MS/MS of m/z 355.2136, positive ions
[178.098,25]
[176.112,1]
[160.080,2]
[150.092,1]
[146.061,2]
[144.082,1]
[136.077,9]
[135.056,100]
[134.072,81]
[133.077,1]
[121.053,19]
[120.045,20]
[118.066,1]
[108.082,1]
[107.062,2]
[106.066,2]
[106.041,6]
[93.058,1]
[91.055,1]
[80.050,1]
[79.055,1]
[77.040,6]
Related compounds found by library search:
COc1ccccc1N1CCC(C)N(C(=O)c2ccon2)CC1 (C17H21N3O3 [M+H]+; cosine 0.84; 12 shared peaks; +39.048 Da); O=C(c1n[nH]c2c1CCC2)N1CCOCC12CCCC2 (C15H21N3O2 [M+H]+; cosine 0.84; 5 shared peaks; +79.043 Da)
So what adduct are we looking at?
[M+H]+
Calc. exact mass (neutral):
354.2056
Formula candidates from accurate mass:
C15H29F3N4S (-0.5 ppm), C12H28ClFN8O (+1.3 ppm), C20H26N4O2 (+2.1 ppm), C10H24F2N10O2 (+3.2 ppm); 39 CHNOPSFCl formulas within 10 ppm
Provide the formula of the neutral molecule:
C20H26N4O2
What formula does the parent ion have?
C20H27N4O2+
Which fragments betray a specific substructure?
77.040 = phenyl
Structure, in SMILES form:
COc1ccccc1N1CCC(C)N(C(=O)c2n[nH]c3c2CCC3)CC1
MS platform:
Bruker timsTOF Pro 2
Which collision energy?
60 eV
CCS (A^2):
183.3
